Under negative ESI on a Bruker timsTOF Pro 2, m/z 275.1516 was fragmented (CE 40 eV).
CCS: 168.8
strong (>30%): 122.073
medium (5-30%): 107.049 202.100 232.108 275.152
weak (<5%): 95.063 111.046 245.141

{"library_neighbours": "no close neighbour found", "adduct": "[M-H]-", "neutral_mass": "276.1586", "formula": "C14H20N4O2", "fragments": "232.108 C12H14N3O2-, 202.100 C11H12N3O-, 122.073 C6H8N3-, 107.049 C7H7O-", "groups": "amide, secondary amine, pyrrolidine, pyrimidine", "smiles": "CCc1ncc(NC(=O)C23CNCC2CCOC3)cn1"}
